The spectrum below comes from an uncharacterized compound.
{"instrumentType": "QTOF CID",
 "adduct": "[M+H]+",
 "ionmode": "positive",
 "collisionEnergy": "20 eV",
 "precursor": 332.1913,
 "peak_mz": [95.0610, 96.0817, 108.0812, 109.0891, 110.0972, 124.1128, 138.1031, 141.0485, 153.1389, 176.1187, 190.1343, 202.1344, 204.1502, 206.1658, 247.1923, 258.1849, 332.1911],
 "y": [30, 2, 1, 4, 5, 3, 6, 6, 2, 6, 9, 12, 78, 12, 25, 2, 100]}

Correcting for [M+H]+, the parent compound comes out at 332.1913 - 1.0073 = 331.1840 Da.
Filtering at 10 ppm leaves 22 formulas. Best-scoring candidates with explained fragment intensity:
C14H26FN5OS -0.6 ppm, 94%
C17H25N5S +2.9 ppm, 100%
C14H23F2N5O2 +6.2 ppm, 94%
C17H22FN5O +9.6 ppm, 97%
Discriminating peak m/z 141.0485: C17H25N5S explains as C6H9N2S+; C17H22FN5O has no candidate.
Since C17H25N5S explains more fragment intensity than any rival, it was chosen (+2.9 ppm, RDBE 8).
Key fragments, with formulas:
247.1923 C14H23N4+, loss of C3H3NS
206.1658 C12H20N3+, loss of C5H6N2S
204.1502 C12H18N3+, loss of C5H8N2S
202.1344 C12H16N3+, loss of C5H10N2S
95.0610 C5H7N2+, loss of C12H19N3S
Cleaved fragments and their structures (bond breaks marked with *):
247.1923 *CN(C)C1CC12CCN(Cc1ccnn1C)CC2
206.1658 *C1CC12CCN(Cc1ccnn1C)CC2
204.1502 *C1CC12CCN(Cc1ccnn1C)CC2
202.1344 *C1CC12CCN(Cc1ccnn1C)CC2
Conclusion: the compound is CN(Cc1nccs1)C1CC12CCN(Cc1ccnn1C)CC2, formula C17H25N5S.
Note: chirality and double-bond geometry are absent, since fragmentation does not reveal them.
